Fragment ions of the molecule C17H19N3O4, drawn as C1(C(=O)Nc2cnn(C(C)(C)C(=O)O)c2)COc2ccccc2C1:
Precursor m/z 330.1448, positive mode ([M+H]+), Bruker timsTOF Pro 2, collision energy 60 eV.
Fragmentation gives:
mz | height [%] | ion
:-: | :-: | :-:
77.039 | 15 | C6H5+
79.055 | 16 | C6H7+
82.040 | 5 | C3H4N3+
84.056 | 8 | C3H6N3+
91.055 | 3 | C7H7+
96.056 | 6 | C4H6N3+
97.077 | 3 | C5H9N2+
103.055 | 16 | C8H7+
105.071 | 100 | C8H9+
107.051 | 12 | C7H7O+
110.036 | 3 | C4H4N3O+
115.055 | 4 | C9H7+
120.056 | 2 | C6H6N3+
124.088 | 2 | C6H10N3+
131.050 | 2 | C9H7O+
133.066 | 33 | C9H9O+
138.067 | 4 | C6H8N3O+
CCS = 181.7
